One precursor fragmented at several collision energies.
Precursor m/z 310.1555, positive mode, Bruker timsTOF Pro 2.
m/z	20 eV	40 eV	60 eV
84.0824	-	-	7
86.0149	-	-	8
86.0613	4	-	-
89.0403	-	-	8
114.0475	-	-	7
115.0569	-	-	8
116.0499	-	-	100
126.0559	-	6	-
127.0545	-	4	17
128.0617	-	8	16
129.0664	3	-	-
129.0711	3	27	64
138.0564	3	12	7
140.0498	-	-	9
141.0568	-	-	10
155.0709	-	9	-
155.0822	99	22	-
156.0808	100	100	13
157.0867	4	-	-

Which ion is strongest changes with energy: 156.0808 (C11H10N+) at the low end, 116.0499 (C8H6N+) at the high end.
Question: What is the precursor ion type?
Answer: [M+H]+
Question: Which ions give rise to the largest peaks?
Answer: 156.0808 C11H10N+, 155.0822 C7H11N2O2+, 138.0564 C7H8NO2+, 129.0711 C10H9+, 128.0617 C10H8+, 127.0545 C10H7+, 116.0499 C8H6N+
Question: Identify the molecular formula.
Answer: C18H19N3O2
Question: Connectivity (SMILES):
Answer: N#Cc1ccc2c(c1)CCCC2NCc1noc2c1COCC2
Question: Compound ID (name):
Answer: 5-[({4H,6H,7H-pyrano[3,4-d][1,2]oxazol-3-yl}methyl)amino]-5,6,7,8-tetrahydronaphthalene-2-carbonitrile
